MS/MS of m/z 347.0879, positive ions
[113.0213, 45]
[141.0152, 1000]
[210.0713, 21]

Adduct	[M+H]+
Neutral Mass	346.0799
Formula	C14H16F2N2O4S
Fragments	141.0152 C7H3F2O+; 113.0213 C6H3F2+
Smiles	O=C(c1c(F)cccc1F)N1CCN(S(=O)(=O)C2COC2)CC1
Instrument	Bruker timsTOF Pro 2
Collision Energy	40 eV
Ccs	175.0
